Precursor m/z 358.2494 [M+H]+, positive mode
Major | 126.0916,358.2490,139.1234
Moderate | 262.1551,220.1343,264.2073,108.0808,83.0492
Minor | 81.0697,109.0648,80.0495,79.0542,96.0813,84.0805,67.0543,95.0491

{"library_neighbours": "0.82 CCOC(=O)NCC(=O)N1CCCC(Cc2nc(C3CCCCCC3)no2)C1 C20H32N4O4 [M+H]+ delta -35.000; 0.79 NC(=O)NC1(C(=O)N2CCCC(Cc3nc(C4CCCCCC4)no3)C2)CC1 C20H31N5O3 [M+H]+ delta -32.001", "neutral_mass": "357.2416", "formula": "C21H31N3O2", "fragments": "262.1551 C14H20N3O2+; 139.1234 C8H15N2+; 126.0916 C7H12NO+", "rdbe": "8", "smiles": "C#CCCCC(=O)N1CCCC(Cc2nc(C3CCCCCC3)no2)C1", "instrument": "Bruker timsTOF Pro 2", "collision_energy": "stepped 20/40/60 eV", "ccs": "189.3"}
